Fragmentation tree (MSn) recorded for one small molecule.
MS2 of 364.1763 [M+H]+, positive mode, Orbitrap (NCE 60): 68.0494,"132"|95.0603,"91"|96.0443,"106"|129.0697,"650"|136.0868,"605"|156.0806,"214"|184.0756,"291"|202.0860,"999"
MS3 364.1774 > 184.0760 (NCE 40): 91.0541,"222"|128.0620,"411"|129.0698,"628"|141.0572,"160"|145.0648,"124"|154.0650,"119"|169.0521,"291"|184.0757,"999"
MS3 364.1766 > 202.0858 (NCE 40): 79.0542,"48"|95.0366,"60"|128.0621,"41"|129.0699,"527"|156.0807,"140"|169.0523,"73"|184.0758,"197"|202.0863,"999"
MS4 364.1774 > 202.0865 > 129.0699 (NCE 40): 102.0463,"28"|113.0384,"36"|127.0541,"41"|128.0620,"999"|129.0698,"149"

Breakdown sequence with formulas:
C20H22N5O2+ -(C8H12N4O)-> C12H10NO+
Deduce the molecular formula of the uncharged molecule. C20H21N5O2. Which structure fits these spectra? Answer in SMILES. Cc1cccc(Oc2ccc(C(=O)NC3CCc4nnc(C)n4C3)nc2)c1.
